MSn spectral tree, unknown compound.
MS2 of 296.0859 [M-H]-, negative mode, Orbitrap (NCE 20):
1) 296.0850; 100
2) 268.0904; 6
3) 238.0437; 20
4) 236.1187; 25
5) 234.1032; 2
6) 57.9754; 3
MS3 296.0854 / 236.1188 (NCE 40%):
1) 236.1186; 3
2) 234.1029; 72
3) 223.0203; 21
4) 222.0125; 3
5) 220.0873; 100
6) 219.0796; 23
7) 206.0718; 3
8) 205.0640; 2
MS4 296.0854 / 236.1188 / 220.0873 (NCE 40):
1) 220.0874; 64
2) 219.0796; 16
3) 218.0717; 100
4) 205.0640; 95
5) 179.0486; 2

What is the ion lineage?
C16H14N3OS-, minus COS gives C15H14N3-, minus CH4 gives C14H10N3-
Proposed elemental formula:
C16H15N3OS
Which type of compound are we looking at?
Organoheterocyclic compounds > Benzoxazines
Output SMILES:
Cn1c(C#N)ccc1-c1ccc2c(c1)C(C)(C)OC(=S)N2
Can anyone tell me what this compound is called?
Tanaproget
